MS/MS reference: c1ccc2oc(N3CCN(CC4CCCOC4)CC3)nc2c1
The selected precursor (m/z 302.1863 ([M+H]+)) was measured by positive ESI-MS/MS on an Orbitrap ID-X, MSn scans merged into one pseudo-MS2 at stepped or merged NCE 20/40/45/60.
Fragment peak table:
mz = 56.0494; 65.0384; 81.0697; 82.0649; 84.0806; 135.0551; 142.1225; 161.0708; 216.1131; 302.1862
Rel. Int. = 0.04; 0.05; 0.06; 0.12; 0.13; 0.05; 0.09; 0.20; 0.09; 1.00
ion = C3H6N+; C5H5+; C6H9+; C5H8N+; C5H10N+; C7H7N2O+; C8H16NO+; C9H9N2O+; C12H14N3O+; C17H24N3O2+
